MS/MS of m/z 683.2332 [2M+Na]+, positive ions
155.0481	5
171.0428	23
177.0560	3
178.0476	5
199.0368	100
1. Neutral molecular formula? C17H18N2O5
2. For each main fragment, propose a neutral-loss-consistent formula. 199.0368 C10H8NaO3+, 177.0560 C10H9O3+, 171.0428 C9H8NaO2+
3. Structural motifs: carboxylic acid; amide; benzene ring
4. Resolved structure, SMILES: CC(C)c1cc(C(=O)NC(C(=O)O)c2ccc3c(c2)CCO3)no1
5. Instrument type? Bruker timsTOF Pro 2
6. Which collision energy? 60 eV
7. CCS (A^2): 269.1
